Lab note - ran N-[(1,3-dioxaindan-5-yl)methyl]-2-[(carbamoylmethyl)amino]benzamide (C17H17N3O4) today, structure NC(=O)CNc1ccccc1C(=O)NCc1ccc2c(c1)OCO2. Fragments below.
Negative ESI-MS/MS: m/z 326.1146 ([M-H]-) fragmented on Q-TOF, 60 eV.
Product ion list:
strong (>30%): 145.041 132.045 92.051 120.046 77.039
medium (5-30%): 91.019 131.037 156.032 102.034 93.035 249.066 248.059
CCS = 179.9
